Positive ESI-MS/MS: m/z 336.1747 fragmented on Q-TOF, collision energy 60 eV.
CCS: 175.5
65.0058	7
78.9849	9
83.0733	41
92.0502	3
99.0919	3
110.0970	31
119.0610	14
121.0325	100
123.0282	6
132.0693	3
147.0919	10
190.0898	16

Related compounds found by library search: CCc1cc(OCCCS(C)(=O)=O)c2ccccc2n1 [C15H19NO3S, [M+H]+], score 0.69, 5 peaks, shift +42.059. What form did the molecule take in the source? [M+H]+. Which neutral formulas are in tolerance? C17H25N3O2S (+2.0 ppm), C11H25ClF3N5O (-7.6 ppm), C14H29N3O2S2 (-8.0 ppm), C14H27Cl2N5 (+9.2 ppm); 36 CHNOPSFCl formulas within 10 ppm. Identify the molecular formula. C17H25N3O2S. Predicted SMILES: CCn1c(C2CCCN2CCCS(C)(=O)=O)nc2ccccc21.
